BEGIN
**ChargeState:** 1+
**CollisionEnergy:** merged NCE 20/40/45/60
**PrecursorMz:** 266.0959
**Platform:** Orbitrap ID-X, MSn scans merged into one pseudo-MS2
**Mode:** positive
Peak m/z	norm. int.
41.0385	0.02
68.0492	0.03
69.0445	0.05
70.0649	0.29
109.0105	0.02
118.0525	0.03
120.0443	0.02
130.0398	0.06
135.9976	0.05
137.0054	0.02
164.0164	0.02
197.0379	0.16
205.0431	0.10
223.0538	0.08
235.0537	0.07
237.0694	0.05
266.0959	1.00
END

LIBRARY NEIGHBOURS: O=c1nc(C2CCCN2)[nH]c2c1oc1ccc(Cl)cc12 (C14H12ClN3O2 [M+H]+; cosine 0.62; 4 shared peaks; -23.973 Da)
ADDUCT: [M+H]+
FORMULA: C12H15N3O2S
FRAGMENTS: 205.0431 C10H9N2OS+; 197.0379 C8H9N2O2S+; 70.0649 C4H8N+
SMILES: CN(C1=NS(=O)(=O)c2ccccc21)C1CCNC1
